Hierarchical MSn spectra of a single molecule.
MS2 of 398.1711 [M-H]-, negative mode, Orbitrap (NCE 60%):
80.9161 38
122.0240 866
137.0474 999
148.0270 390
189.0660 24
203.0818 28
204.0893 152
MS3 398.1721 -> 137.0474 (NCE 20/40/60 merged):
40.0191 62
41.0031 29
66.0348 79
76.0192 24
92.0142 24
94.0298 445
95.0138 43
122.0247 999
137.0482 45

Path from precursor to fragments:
C21H24N3O5- -(C14H17N2O3)-> C7H7NO2-
FORMULA	C21H25N3O5
SMILES	COc1cccc(NC(=O)Nc2ccc3c(c2)N(C)C(=O)C(C)(C)CO3)c1OC
